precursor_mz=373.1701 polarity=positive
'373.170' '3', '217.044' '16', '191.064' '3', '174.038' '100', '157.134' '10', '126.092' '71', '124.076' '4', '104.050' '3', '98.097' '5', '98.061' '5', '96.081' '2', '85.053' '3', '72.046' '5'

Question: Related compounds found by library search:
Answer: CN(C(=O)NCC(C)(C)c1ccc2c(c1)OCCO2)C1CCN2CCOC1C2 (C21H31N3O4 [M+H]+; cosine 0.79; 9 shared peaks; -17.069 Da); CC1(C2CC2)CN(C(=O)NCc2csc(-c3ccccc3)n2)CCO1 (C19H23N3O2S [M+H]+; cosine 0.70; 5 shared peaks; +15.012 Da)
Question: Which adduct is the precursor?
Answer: [M+H]+
Question: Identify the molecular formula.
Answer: C19H24N4O2S
Question: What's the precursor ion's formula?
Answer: C19H25N4O2S+
Question: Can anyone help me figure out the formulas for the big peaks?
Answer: 217.044 C11H9N2OS+, 174.038 C10H8NS+, 157.134 C8H17N2O+, 126.092 C7H12NO+, 124.076 C7H10NO+, 98.097 C6H12N+, 98.061 C5H8NO+, 72.046 C3H6NO+
Question: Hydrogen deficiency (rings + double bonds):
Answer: 10
Question: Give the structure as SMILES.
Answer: CN(C(=O)NCc1csc(-c2ccccc2)n1)C1CCN2CCOC1C2
Question: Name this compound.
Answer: 1-methyl-1-{4-oxa-1-azabicyclo[3.3.1]nonan-6-yl}-3-[(2-phenyl-1,3-thiazol-4-yl)methyl]urea
Question: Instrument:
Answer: Bruker timsTOF Pro 2
Question: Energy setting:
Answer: 40 eV
Question: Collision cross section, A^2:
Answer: 196.9
